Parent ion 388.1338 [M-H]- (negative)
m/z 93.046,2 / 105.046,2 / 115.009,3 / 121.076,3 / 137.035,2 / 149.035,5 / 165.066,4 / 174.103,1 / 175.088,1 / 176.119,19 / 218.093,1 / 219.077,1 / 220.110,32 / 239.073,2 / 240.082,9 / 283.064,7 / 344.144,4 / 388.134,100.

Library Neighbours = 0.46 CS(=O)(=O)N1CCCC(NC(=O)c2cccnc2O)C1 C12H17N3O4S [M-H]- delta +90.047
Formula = C19H23N3O4S
Smiles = Cc1ccccc1CS(=O)(=O)NC1CCN(c2ccc(C(=O)O)cn2)CC1
Instrument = Bruker timsTOF Pro 2
Collision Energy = 20/40/60 eV combined
Ccs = 196.7
